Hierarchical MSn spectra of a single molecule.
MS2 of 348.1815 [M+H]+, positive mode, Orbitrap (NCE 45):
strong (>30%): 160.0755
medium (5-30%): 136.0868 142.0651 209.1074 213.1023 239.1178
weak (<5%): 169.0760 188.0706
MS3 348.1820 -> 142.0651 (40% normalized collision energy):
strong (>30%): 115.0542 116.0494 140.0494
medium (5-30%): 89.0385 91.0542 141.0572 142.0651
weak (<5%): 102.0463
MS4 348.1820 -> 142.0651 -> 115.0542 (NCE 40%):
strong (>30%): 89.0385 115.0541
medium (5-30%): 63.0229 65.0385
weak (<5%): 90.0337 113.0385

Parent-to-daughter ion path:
C20H22N5O+ -(C10H14N4O)-> C10H8N+ -(CHN)-> C9H7+
1. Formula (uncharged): C20H21N5O
2. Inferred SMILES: Cc1ccc2nc(C(=O)N3CCN(c4ccnc(C)n4)CC3)ccc2c1
